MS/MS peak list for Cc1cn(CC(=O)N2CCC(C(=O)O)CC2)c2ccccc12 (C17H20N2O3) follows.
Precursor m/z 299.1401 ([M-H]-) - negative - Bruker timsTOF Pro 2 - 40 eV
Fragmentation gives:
strong (>30%): 128.071 [C6H10NO2-] 130.066 [C9H8N-]
medium (5-30%): 144.082 [C10H10N-]
weak (<5%): 142.067 [C10H8N-] 255.148 [C16H19N2O-]
Ion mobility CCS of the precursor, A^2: 195.0
